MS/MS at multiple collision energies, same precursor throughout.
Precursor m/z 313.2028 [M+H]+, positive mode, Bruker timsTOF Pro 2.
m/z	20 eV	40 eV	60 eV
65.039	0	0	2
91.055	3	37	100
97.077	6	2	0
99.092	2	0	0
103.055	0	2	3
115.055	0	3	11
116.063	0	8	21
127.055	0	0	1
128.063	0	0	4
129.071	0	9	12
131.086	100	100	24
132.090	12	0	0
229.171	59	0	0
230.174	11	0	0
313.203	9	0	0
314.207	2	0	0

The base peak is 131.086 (C10H11+) when the collision energy is low and 91.055 (C7H7+) when it is high.
Main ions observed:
229.171 C15H21N2+, 131.086 C10H11+, 129.071 C10H9+, 116.063 C9H8+, 115.055 C9H7+, 91.055 C7H7+
What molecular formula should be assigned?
C18H24N4O
Deduced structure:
CC(=Cc1ccccc1)CN1CCN(C)C(c2nc(C)no2)C1
Name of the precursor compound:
1-methyl-2-(3-methyl-1,2,4-oxadiazol-5-yl)-4-(2-methyl-3-phenylprop-2-en-1-yl)piperazine
